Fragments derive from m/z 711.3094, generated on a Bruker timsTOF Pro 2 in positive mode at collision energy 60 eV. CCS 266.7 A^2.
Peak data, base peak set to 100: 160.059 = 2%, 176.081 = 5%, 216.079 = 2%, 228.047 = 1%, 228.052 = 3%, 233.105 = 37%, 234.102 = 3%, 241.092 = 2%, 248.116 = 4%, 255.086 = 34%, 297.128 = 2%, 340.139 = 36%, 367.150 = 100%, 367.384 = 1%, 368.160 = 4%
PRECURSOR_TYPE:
[2M+Na]+
Molecular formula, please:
C16H20N6O3
Note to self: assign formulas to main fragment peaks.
367.150 C16H20N6NaO3+; 340.139 C15H19N5NaO3+; 176.081 C9H10N3O+
Molecular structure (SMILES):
CC(C)c1nc(C2CCCN2c2c(C#N)c(=O)n(C)c(=O)n2C)no1
